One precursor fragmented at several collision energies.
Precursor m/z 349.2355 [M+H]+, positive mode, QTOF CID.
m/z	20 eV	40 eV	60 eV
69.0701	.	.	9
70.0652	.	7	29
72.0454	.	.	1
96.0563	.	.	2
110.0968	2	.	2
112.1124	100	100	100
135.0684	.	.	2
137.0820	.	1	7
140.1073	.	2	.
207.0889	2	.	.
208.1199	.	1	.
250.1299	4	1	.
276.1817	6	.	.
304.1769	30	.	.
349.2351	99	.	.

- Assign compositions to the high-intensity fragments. 304.1769 C15H22N5O2+; 112.1124 C7H14N+; 70.0652 C4H8N+
- Which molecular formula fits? C17H28N6O2
- Elucidated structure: Cc1nnc2n1CC(C(=O)N(C)C)N(C(=O)CN1CCC(C)CC1)C2
